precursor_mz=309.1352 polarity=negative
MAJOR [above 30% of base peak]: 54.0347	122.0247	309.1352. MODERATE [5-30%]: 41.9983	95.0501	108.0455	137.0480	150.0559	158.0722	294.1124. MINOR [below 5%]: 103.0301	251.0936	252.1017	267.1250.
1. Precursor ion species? [M-H]-
2. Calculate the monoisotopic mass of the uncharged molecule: 310.1430
3. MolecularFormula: C17H18N4O2
4. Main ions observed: 294.1124 C16H14N4O2-, 158.0722 C9H8N3-, 150.0559 C8H8NO2-, 137.0480 C7H7NO2-, 122.0247 C6H4NO2-, 108.0455 C6H6NO-, 95.0501 C6H7O-, 41.9983 CNO-
5. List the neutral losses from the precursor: CH3 (a methyl radical) to 294.1124
6. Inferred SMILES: Cc1cc(C(=O)NCc2cc(-c3ccncc3)nn2C)c(C)o1
7. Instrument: Orbitrap ID-X, MSn scans merged into one pseudo-MS2
8. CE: stepped or merged NCE 20/30/40/60
